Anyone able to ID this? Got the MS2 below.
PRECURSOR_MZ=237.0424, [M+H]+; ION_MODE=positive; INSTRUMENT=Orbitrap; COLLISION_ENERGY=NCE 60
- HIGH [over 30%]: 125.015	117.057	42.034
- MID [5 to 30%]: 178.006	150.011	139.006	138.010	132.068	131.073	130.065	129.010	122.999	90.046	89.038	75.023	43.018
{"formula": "C11H9ClN2O2", "smiles": "Cc1nn(-c2ccc(Cl)cc2)cc1C(=O)O"}
